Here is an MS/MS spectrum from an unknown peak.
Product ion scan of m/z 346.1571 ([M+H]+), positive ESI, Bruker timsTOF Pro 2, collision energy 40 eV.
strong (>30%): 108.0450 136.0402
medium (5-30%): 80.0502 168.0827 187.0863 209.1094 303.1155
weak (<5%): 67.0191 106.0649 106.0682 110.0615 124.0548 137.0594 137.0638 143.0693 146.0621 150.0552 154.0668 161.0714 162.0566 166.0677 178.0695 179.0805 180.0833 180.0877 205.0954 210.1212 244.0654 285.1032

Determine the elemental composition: C18H20FN3O3. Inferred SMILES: COc1cc(N2CCN(C(=O)c3cc(C)nc(O)c3)CC2)ccc1F.
